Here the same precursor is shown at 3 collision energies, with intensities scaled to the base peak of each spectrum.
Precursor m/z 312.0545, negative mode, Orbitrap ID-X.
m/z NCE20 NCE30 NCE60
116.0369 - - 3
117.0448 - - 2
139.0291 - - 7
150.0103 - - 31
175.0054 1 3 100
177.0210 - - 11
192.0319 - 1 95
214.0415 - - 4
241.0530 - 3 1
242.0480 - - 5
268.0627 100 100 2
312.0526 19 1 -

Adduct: [M-H]-
Formula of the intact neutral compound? C16H12ClN3O2
What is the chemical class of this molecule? Organoheterocyclic compounds > Azoles > Pyrazoles
Proposed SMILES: O=C(O)c1ccc(-n2ncc(-c3ccc(Cl)cc3)c2N)cc1
